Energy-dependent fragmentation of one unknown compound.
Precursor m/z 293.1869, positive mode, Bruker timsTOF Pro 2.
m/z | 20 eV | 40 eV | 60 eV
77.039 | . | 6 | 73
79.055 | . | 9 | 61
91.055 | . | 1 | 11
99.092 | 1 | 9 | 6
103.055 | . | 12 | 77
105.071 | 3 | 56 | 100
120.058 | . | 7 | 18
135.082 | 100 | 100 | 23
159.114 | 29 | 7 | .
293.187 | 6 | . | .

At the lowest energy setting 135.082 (C9H11O+) is the base peak; at the highest, 105.071 (C8H9+) is.
adduct: [M+H]+
fragments: 159.114 C7H15N2O2+; 135.082 C9H11O+; 120.058 C8H8O+; 105.071 C8H9+; 103.055 C8H7+; 91.055 C7H7+; 79.055 C6H7+; 77.039 C6H5+
formula: C16H24N2O3
smiles: C1CN(CC(=O)OC)CCN1C(C)c1ccccc1OC
